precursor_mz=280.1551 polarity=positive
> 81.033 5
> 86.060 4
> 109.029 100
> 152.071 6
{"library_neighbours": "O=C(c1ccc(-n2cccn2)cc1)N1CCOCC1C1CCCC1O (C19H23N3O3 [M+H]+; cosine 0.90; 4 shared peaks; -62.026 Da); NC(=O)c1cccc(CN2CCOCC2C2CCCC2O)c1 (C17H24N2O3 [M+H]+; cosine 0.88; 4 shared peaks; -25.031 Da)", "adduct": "[M+H]+", "formula": "C15H21NO4", "groups": "amide, alcohol, morpholine, furan", "smiles": "Cc1cc(C(=O)N2CCOCC2C2CCCC2O)co1", "instrument": "Bruker timsTOF Pro 2", "collision_energy": "40 eV", "ccs": "162.1"}
